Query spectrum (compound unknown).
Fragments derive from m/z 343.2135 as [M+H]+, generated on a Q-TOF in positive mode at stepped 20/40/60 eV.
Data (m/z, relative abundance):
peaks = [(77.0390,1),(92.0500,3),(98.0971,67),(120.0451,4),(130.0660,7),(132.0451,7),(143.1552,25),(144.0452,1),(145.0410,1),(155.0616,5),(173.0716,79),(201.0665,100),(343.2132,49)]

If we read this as [M+H]+, the neutral should be 343.2135 - 1.0073 = 342.2062 Da.
Q: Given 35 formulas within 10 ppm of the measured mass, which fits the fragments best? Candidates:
C19H26N4O2 +1.9 ppm, 100%
C9H24F2N10O2 +3.1 ppm, 92%
C11H30N6O4S +3.8 ppm, 90%
C14H27ClN8 +4.4 ppm, 96%
C12H23FN10O +6.4 ppm, 71%
Fragments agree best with C19H26N4O2, which has 9 rings plus double bonds and a +1.9 ppm error.
Observed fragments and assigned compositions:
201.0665 C11H9N2O2+, loss of C8H18N2
173.0716 C10H9N2O+, loss of C9H18N2O
155.0616 C10H7N2+, loss of C9H20N2O2
143.1552 C8H19N2+, loss of C11H8N2O2
98.0971 C6H12N+, loss of C13H15N3O2
Interpreted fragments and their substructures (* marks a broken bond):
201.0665 *C(=O)CCc1nc2ccccc2c(=O)[nH]1
173.0716 *CCc1nc2ccccc2c(=O)[nH]1
143.1552 *N1CCC(CN(C)C)CC1
Output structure CN(C)CC1CCN(C(=O)CCc2nc3ccccc3c(=O)[nH]2)CC1, formula C19H26N4O2.
